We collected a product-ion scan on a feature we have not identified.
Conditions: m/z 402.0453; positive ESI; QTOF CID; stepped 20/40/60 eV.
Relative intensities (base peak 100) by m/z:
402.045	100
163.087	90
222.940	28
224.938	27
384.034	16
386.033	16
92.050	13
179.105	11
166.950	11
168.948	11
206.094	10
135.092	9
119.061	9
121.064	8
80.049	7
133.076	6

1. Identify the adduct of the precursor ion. [M+H]+
2. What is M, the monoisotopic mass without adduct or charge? 401.0375
3. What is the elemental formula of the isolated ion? C18H17BrN3O3+
4. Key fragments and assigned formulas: 384.034 C18H15BrN3O2+, 222.940 C9H4BrO2+, 206.094 C10H12N3O2+, 166.950 C7H4Br+, 163.087 C9H11N2O+, 135.092 C8H11N2+, 119.061 C7H7N2+, 80.049 C5H6N+
5. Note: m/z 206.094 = C10H12N3O2+
6. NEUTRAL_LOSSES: H2O (water) to 384.034
7. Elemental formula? C18H16BrN3O3
8. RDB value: 12
9. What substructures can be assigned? amide; aniline nitrogen; benzene ring; pyridine; morpholine; furan; aryl bromide
10. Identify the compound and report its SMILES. O=C(Nc1ccc(N2CCOCC2)cn1)c1cc2cccc(Br)c2o1
